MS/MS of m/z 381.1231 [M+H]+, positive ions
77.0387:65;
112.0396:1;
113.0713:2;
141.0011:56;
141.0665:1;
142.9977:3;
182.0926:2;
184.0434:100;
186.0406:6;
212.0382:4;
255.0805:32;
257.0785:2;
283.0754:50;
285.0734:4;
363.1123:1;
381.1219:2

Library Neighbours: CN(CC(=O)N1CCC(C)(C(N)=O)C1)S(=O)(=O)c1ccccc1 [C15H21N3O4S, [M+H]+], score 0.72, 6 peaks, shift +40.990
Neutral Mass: 380.1154
Formula: C16H20N4O5S
Rdbe: 9
Groups: amide; sulfonamide; benzene ring
Name: N-(5-methyl-1,2-oxazol-3-yl)-2-[N-methyl-2-(N-methylbenzenesulfonamido)acetamido]acetamide
Smiles: Cc1cc(NC(=O)CN(C)C(=O)CN(C)S(=O)(=O)c2ccccc2)no1
Instrument: Bruker timsTOF Pro 2
Collision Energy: 20/40/60 eV combined
Ccs: 181.1
